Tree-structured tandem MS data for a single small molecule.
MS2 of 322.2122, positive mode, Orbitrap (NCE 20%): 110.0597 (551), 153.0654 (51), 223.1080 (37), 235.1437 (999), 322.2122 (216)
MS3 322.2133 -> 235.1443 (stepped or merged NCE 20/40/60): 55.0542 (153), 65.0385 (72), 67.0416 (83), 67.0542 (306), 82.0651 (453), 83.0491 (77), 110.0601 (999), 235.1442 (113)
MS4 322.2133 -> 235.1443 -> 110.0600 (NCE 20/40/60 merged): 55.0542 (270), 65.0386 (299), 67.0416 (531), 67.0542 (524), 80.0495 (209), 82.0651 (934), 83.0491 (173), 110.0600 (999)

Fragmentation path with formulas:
C17H28N3O3+ -(C4H9NO)-> C13H19N2O2+ -(C7H11NO)-> C6H8NO+
adduct	[M+H]+
formula	C17H27N3O3
smiles	c1ccc(C(CNC(=O)NC2CCCCC2)N2CCOCC2)o1
